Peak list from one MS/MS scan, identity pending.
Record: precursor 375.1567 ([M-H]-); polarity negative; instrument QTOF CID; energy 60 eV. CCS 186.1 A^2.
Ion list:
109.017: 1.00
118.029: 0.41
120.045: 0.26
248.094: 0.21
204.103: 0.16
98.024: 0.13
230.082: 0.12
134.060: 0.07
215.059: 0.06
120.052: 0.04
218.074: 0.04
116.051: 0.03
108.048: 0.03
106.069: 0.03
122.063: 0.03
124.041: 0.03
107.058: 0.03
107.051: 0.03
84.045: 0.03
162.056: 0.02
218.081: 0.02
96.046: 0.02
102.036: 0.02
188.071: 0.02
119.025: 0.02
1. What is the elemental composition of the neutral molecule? C19H24N2O6
2. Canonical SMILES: C1C(CC(=O)O)OCCN1C(=O)C1CC(=O)N(Cc2ccc(OC)cc2)C1
